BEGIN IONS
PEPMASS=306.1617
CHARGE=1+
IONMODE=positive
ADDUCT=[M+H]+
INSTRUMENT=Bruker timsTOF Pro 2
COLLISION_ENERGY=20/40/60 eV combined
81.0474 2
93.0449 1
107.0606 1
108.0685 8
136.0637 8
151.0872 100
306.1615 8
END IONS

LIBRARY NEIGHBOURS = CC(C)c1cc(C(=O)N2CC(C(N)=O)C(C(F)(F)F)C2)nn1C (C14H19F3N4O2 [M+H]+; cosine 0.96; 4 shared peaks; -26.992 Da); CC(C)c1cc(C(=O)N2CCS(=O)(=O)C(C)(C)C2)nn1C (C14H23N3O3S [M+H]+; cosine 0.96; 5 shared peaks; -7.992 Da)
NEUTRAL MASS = 305.1540
FORMULA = C16H20FN3O2
FRAGMENTS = 108.0685 C6H8N2+
NAME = N-(4-fluoro-2-methoxyphenyl)-N,1-dimethyl-5-(propan-2-yl)-1H-pyrazole-3-carboxamide
SMILES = COc1cc(F)ccc1N(C)C(=O)c1cc(C(C)C)n(C)n1
